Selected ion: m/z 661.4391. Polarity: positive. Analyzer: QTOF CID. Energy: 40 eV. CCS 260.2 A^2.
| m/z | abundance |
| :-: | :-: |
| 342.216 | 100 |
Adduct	[2M+Na]+
Formula	C18H29N3O2
Precursor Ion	C36H58N6NaO4+
